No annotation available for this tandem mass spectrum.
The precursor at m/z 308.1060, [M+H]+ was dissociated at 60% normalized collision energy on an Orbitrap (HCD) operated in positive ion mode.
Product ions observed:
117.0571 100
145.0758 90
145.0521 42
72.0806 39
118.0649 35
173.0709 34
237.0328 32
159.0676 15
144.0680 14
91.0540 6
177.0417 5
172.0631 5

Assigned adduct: [M+H]+. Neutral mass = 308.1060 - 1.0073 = 307.0987 Da.
formula_candidates=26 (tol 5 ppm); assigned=C14H17N3O3S; error=-1.1 ppm; rdbe=8
Observed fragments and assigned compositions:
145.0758 C9H9N2+, loss of C5H9NO3S
145.0521 C9H7NO+, loss of C5H11N2O2S
118.0649 C8H8N+, loss of C6H10N2O3S
117.0571 C8H7N+, loss of C6H11N2O3S
72.0806 C4H10N+, loss of C10H8N2O3S
The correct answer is N-((6-(furan-2-yl)pyridin-3-yl)methyl)pyrrolidine-1-sulfonamide, C14H17N3O3S, SMILES O=S(=O)(NCc1ccc(-c2ccco2)nc1)N1CCCC1.
